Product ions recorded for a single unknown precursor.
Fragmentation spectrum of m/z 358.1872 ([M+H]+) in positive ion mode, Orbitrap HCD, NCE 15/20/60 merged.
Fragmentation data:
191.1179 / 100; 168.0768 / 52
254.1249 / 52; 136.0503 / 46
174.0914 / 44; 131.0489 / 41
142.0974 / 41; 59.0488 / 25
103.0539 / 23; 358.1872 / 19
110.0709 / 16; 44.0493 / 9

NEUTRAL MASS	357.1801
FRAGMENTS	254.1249 C10H16N5O3+; 191.1179 C11H15N2O+; 174.0914 C11H12NO+; 168.0768 C7H10N3O2+; 136.0503 C6H6N3O+
FORMULA	C18H23N5O3
RDBE	10
GROUPS	lactam; methoxy; urea; benzene ring; pyrazole
SMILES	COCCn1ccc(NC(=O)N2CCNC(=O)CC2c2ccccc2)n1
